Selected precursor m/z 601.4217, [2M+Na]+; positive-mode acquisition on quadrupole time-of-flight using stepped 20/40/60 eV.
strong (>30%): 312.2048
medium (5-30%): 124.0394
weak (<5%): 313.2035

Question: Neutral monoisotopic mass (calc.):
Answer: 289.2154
Question: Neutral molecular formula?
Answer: C17H27N3O
Question: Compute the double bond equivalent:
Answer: 6
